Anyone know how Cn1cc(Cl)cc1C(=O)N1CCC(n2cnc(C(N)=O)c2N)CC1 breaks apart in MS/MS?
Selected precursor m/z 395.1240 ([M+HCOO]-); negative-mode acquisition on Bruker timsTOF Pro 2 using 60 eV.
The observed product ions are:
# intense [above 30% of base peak]
125.0471 [C4H5N4O-]
# moderate [5-30%]
107.0631; 173.0816
Ion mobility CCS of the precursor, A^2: 195.6
